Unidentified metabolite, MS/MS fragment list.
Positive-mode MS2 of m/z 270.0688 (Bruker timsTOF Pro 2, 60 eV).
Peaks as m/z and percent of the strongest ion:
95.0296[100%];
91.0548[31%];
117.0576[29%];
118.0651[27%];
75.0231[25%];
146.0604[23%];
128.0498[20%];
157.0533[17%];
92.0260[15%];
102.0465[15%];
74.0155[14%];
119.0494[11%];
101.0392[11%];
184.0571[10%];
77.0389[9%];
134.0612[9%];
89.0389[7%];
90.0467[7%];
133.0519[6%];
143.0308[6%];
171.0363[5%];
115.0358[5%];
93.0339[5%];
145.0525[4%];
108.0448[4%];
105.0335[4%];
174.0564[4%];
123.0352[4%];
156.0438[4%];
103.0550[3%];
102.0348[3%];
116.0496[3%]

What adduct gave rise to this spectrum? [M+H]+
What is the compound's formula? C11H9F2N3O3
Give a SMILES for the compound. Cc1c(C(=O)O)nnn1-c1ccc(OC(F)F)cc1
Putative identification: 1-[4-(difluoromethoxy)phenyl]-5-methyl-1H-1,2,3-triazole-4-carboxylic acid
